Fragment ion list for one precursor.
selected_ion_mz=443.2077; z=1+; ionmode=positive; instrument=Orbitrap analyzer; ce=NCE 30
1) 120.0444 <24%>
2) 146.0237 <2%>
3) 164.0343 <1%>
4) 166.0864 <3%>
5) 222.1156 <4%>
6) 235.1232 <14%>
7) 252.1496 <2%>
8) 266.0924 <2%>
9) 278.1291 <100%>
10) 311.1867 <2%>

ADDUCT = [M+H]+
FORMULA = C26H26N4O3
SMILES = CCOC(=O)c1ccccc1NC(=O)NCC(c1cccnc1)c1cn(C)c2ccccc12
NAME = ETHYL 2-({[2-(1-METHYL-1H-INDOL-3-YL)-2-(PYRIDIN-3-YL)ETHYL]CARBAMOYL}AMINO)BENZOATE
